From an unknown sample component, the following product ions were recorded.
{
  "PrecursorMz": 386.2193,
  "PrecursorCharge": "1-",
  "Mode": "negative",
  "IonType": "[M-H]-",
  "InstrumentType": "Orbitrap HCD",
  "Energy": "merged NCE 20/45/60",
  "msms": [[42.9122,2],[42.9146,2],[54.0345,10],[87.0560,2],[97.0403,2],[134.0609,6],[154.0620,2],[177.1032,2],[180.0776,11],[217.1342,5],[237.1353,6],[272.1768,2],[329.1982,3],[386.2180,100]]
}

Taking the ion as [M-H]-, the neutral mass is 386.2193 + 1.0073 = 387.2266 Da.
The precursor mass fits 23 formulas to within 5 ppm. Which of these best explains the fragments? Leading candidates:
C15H30ClN9O +1.0 ppm, 93%
C20H29N5O3 -1.2 ppm, 93%
C14H30N9O2P +1.5 ppm, 93%
C17H30FN5O4 -4.1 ppm, 90%
Result: C20H29N5O3 (-1.2 ppm, RDBE 9). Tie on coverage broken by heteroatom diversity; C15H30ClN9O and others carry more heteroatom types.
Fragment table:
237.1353 C11H17N4O2-, loss of C9H11NO
217.1342 C13H17N2O-, loss of C7H11N3O2
180.0776 C8H10N3O2-, loss of C12H18N2O
134.0609 C8H8NO-, loss of C12H20N4O2
54.0345 C3H4N-, loss of C17H24N4O3
Pieces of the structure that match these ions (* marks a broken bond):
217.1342 *CCN1CCN(c2ccccc2OC)CC1
180.0776 *CCNc1cc(=O)n(C)c(=O)n1C
54.0345 *CCCN*
What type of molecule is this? Piperazines
Final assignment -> urapidil, C20H29N5O3, COc1ccccc1N1CCN(CCCNc2cc(=O)n(C)c(=O)n2C)CC1
